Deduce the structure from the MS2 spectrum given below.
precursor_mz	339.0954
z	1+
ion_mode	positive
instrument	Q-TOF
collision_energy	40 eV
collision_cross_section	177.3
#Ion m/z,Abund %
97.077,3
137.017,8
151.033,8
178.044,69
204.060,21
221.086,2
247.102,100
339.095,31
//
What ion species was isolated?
[M+H]+
Elemental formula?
C14H18N4O2S2
Moieties:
tertiary amine; aniline nitrogen; piperazine; thiophene; pyrimidine
Top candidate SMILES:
O=S1(=O)CCC(N2CCN(c3ncnc4ccsc34)CC2)C1
